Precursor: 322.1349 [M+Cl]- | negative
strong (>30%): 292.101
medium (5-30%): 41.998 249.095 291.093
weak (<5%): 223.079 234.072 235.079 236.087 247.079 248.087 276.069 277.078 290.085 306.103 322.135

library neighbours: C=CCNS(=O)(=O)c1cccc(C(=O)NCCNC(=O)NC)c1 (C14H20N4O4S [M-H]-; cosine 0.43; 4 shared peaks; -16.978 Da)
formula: C11H22BN3O5
precursor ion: C11H22BClN3O5-
fragments: 41.998 CNO-
rdbe: 3
instrument: Orbitrap ID-X
collision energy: 60% (normalized)
